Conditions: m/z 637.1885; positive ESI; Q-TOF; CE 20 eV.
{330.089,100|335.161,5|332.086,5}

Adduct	[2M+Na]+
Formula	C14H17N3O3S
